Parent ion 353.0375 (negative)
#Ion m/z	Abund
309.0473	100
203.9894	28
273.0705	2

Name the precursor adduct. [M-H]-
Formula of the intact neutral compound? C15H15ClN2O4S
Annotate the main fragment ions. 309.0473 C14H14ClN2O2S-, 203.9894 C7H7ClNO2S-
Losses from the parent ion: CO2 (carbon dioxide) to 309.0473
Key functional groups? carboxylic acid; sulfonamide; benzene ring; pyridine; aryl chloride
Identify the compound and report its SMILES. Cc1cccnc1CNS(=O)(=O)c1cc(C)c(Cl)c(C(=O)O)c1
Which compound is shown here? 2-chloro-3-methyl-5-{[(3-methylpyridin-2-yl)methyl]sulfamoyl}benzoic acid
Instrument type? Bruker timsTOF Pro 2
Collision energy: 20 eV
CCS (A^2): 233.6
